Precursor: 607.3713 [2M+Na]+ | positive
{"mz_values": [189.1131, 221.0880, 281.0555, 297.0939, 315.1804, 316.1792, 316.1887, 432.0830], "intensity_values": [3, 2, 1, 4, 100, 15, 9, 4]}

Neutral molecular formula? C15H24N4O2
Canonical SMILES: Cc1cc(C)n(CC(C)CNC(=O)C2CCC(=O)NC2)n1
Which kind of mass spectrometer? Bruker timsTOF Pro 2
Energy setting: 20 eV
CCS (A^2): 234.8
